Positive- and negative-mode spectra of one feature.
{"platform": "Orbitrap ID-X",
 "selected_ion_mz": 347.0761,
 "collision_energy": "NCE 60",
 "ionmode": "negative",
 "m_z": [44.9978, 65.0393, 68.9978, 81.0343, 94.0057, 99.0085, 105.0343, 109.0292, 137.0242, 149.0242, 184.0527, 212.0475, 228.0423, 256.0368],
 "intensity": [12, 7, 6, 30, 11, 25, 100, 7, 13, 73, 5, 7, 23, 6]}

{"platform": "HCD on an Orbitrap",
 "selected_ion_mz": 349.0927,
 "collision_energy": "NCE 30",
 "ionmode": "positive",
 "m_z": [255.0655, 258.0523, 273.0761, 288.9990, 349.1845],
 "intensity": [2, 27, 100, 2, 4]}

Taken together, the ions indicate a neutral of 348.0834 from 347.0761 as [M-H]-; 348.0854 from 349.0927 as [M+H]+.
Formula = C17H16O8
Fragments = from the [M+H]+ precursor, 273.0761 C15H13O5+; 258.0523 C14H10O5+
Class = Benzenoids > Benzene and substituted derivatives > Diphenylethers
Smiles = COC(=O)c1c(O)cc(C)cc1Oc1c(OC)cc(O)cc1C(=O)O
